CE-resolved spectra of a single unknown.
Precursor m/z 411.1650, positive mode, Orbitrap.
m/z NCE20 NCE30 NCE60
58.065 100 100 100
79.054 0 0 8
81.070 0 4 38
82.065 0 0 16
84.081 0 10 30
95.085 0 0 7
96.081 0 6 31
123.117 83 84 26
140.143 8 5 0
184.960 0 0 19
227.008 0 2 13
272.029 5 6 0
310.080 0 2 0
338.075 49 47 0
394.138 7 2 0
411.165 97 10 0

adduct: [M+H]+
formula: C20H31BrN2O2
smiles: CC(C)c1ccc(OCC(=O)NC2CC(C)(C)NC(C)(C)C2)c(Br)c1
